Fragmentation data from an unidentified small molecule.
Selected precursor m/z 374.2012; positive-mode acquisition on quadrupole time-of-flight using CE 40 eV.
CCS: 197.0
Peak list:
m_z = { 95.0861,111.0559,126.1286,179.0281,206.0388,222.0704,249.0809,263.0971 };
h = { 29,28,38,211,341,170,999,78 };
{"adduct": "[M+H]+", "formula": "C19H27N5OS", "smiles": "n1(-c2nc(CC)cs2)cc(C(=O)N2CCN(C)CC23CCCCC3)cn1"}
